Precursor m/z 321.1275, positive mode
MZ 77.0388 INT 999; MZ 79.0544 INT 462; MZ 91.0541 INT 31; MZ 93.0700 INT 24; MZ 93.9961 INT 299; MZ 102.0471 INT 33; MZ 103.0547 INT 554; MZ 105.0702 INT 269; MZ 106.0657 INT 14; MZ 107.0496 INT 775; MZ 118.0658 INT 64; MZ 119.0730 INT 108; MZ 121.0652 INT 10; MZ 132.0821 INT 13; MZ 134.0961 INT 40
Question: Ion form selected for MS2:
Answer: [M+H]+
Question: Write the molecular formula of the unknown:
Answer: C16H20N2O3S
Question: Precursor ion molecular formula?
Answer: C16H21N2O3S+
Question: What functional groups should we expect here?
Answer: phenol, secondary amine, sulfonamide, benzene ring
Question: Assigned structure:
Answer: CNS(=O)(=O)c1cccc(C(C)NCc2cccc(O)c2)c1
Question: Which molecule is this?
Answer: 3-(1-{[(3-hydroxyphenyl)methyl]amino}ethyl)-N-methylbenzene-1-sulfonamide
Question: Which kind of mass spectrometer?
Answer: Bruker timsTOF Pro 2
Question: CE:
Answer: 60 eV
Question: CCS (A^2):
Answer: 178.0
